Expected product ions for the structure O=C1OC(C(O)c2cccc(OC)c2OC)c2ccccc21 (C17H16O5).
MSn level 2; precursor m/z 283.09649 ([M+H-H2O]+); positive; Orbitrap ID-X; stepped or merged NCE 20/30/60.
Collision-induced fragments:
strong (>30%): 251.07015 [C16H11O3+]
medium (5-30%): 152.06163 165.06961 180.05670 181.06462 194.07211 [C14H10O+] 195.08007 [C14H11O+] 197.05951 208.05196 [C14H8O2+] 223.07523 [C15H11O2+] 224.08321 [C15H12O2+] 225.05456 [C14H9O3+] 240.07822 [C15H12O3+] 255.10141 [C16H15O3+] 265.08600 [C17H13O3+] 283.09684 [C17H15O4+]
